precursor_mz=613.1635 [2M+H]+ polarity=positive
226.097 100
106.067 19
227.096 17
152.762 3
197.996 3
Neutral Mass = 306.0787
Formula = C13H14N4O3S
Fragments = 226.097 C13H12N3O+
Rdbe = 9
Smiles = Cc1cnc(C(=O)Nc2ccc(CS(N)(=O)=O)cc2)cn1
Instrument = Bruker timsTOF Pro 2
Collision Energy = 40 eV
Ccs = 229.0
